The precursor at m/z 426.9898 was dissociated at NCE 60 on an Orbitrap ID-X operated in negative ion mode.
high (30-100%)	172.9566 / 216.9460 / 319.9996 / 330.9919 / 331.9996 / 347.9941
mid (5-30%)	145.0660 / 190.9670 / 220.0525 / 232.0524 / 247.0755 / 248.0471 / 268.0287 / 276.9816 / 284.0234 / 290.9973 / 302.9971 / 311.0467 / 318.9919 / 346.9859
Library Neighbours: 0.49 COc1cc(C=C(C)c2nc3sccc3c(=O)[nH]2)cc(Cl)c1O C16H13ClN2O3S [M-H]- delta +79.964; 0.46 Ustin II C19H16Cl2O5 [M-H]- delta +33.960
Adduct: [M-H]-
Neutral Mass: 427.9985
Formula: C19H15Cl3O5
Precursor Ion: C19H14Cl3O5-
Class: Phenylpropanoids and polyketides > Depsides and depsidones
Np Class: Polyketides / Aromatic polyketides
Groups: lactone; phenol; benzene ring; aryl chloride
Smiles: CC=C(C)c1c(Cl)c(O)c(C)c2c1Oc1c(Cl)c(O)c(Cl)c(C)c1C(=O)O2
Name: Ustin
Main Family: Trichocomaceae
